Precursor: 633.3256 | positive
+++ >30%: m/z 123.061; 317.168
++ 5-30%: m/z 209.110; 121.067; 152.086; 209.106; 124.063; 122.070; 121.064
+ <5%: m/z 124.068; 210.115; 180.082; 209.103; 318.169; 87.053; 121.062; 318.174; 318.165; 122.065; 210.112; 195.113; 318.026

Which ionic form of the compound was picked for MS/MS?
[2M+H]+
State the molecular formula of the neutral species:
C18H21FN2O2
Major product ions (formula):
152.086 C9H11FN+, 123.061 C8H8F+, 121.064 C8H9O+
Structural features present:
methoxy, urea, benzene ring, aryl fluoride
Propose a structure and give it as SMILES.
COc1ccc(CNC(=O)N(C)C(C)c2ccc(F)cc2)cc1
MS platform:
Bruker timsTOF Pro 2
Which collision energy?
40 eV
CCS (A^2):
250.1
